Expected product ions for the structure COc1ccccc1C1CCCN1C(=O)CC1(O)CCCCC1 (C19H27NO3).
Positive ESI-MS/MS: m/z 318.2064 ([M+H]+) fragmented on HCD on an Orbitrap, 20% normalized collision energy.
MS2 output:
tall, above 30% of base peak | 192.1382 [C12H18NO+], 300.1959 [C19H26NO2+]
medium, 5-30% | 70.0650 [C4H8N+], 161.0961 [C11H13O+], 178.1227 [C11H16NO+], 204.1019 [C12H14NO2+]
short, below 5% | 176.1072 [C11H14NO+], 318.2061 [C19H28NO3+]
